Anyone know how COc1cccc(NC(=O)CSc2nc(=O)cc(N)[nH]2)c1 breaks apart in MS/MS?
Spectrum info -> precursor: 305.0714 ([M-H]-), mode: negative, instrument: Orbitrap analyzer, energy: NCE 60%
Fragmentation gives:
57.9751/235
65.9979/409
110.0353/78
132.0322/207
141.0106/64
142.0073/229
147.0556/999
215.0569/65
